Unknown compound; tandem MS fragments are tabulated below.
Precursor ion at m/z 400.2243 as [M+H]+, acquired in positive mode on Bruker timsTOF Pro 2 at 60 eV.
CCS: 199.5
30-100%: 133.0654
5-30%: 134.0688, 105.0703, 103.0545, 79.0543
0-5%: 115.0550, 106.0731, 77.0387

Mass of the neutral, [M+H]+ basis: 400.2243 - 1.0073 = 399.2170 Da
Formula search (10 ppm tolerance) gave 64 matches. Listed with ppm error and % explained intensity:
C19H30FN3O5 +0.2 ppm, 100%
C15H29N9O2S +1.3 ppm, 100%
C22H29N3O4 +3.0 ppm, 100%
C17H30ClN7O2 +5.2 ppm, 100%
C19H33N3O4S -5.4 ppm, 100%
Rather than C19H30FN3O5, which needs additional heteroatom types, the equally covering C22H29N3O4 is selected (+3.0 ppm, RDBE 10).
Here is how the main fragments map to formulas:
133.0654 C9H9O+, loss of C13H21N3O3
105.0703 C8H9+, loss of C14H21N3O4
103.0545 C8H7+, loss of C14H23N3O4
79.0543 C6H7+, loss of C16H23N3O4
77.0387 C6H5+, loss of C16H25N3O4; phenyl
Substructure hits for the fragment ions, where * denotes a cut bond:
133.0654 *Cc1ccc2c(c1)CCO2
The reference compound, CCOC1(c2nc(C3CCCO3)no2)CCN(Cc2ccc3c(c2)CCO3)CC1, has the formula C22H29N3O4.
